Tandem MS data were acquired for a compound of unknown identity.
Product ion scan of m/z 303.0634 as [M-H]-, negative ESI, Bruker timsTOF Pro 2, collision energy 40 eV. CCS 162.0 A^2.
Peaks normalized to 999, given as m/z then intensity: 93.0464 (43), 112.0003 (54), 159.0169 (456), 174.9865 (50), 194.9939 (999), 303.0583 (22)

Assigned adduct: [M-H]-. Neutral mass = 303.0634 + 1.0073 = 304.0707 Da.
Of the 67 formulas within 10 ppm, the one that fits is C12H12ClF3N4 (+1.4 ppm, RDBE 7).
Interpretation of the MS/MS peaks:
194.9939 C6H3ClF3N2-, loss of C6H8N2
174.9865 C6H2ClF2N2-, loss of C6H9FN2
159.0169 C6H2F3N2-, loss of C6H9ClN2
93.0464 C5H5N2-, loss of C7H6ClF3N2
Assign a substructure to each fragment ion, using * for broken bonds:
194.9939 *Nc1ncc(C(F)(F)F)cc1Cl
159.0169 *Nc1ncc(C(F)(F)F)cc1*
93.0464 *Cc1cncn1C
Verdict: Cn1cncc1CCNc1ncc(C(F)(F)F)cc1Cl (formula C12H12ClF3N4).
